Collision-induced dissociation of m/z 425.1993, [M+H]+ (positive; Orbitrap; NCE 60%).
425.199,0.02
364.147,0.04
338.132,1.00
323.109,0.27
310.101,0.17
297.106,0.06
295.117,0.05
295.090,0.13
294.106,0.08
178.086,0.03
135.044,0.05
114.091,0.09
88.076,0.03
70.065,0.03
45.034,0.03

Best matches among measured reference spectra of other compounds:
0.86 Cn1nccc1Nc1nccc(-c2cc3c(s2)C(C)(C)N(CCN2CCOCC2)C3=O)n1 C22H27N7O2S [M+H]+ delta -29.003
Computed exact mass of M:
424.1933
Anyone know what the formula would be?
C23H28N4O2S
Annotate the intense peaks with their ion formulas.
338.132 C19H20N3OS+, 310.101 C17H16N3OS+, 295.090 C17H15N2OS+
Substructures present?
alcohol, methoxy, tertiary amine, benzene ring, piperazine, thiophene, pyrimidine
Putative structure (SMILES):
c1(N2CCN(CCO)CC2)nc(-c2ccc(OC)cc2)nc2sc3c(c12)CCCC3
